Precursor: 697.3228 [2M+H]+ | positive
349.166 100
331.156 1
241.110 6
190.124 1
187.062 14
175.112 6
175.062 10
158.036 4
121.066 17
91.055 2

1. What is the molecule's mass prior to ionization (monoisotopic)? 348.1586
2. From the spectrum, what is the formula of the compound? C20H20N4O2
3. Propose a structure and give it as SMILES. COc1ccccc1C1CCCCN1C(=O)c1nnc2ccccc2n1
4. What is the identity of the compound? 3-[2-(2-methoxyphenyl)piperidine-1-carbonyl]-1,2,4-benzotriazine
5. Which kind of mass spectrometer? Bruker timsTOF Pro 2
6. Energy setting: stepped 20/40/60 eV
7. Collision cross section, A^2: 254.7
